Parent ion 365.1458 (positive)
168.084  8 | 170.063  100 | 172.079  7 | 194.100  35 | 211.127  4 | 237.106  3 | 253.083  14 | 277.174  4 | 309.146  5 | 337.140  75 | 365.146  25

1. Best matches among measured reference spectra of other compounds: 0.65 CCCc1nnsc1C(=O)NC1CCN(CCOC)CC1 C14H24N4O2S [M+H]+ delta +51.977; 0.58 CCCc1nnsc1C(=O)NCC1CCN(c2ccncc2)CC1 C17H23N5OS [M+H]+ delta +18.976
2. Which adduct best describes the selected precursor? [M+H]+
3. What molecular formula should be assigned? C17H24N4OS2
4. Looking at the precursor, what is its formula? C17H25N4OS2+
5. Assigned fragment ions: 211.127 C11H19N2S+; 194.100 C11H16NS+; 168.084 C9H14NS+
6. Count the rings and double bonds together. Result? 8
7. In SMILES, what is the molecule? CCCc1nnsc1C(=O)NCCN1CCC(c2cccs2)CC1
8. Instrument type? Orbitrap ID-X
9. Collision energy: 15% (normalized)
